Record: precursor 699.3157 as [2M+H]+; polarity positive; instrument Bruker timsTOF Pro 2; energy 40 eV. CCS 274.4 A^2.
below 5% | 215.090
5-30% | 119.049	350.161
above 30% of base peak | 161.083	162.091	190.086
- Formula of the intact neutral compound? C19H19N5O2
- Which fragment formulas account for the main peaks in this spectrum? 350.161 C19H20N5O2+, 190.086 C11H12NO2+, 162.091 C10H12NO+, 161.083 C8H9N4+, 119.049 C8H7O+
- Substructure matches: amide, benzene ring
- Identity: 2-[(3-methylphenyl)formamido]-N-[4-(4H-1,2,4-triazol-3-yl)phenyl]propanamide
- SMILES: Cc1cccc(C(=O)NC(C)C(=O)Nc2ccc(-c3nnc[nH]3)cc2)c1
